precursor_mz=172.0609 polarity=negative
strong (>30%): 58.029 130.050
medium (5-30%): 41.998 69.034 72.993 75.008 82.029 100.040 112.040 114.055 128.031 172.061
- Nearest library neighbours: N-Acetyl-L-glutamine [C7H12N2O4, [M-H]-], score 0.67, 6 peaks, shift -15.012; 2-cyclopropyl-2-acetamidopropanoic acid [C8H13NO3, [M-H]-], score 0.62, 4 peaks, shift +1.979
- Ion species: [M-H]-
- Neutral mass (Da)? 173.0688
- Which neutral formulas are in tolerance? C7H11NO4 (-3.6 ppm), C8H12FNS (+4.2 ppm)
- Formula: C7H11NO4
- Calculated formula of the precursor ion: C7H10NO4-
- Which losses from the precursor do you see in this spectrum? C2H2O (ketene) to 130.050
- Any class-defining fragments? 41.998 = cyanate
- What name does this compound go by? 2-[(1-acetylazetidin-3-yl)oxy]acetic acid
- Give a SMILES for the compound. CC(=O)N1CC(OCC(=O)O)C1
- MS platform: Orbitrap ID-X
- Energy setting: 20% (normalized)
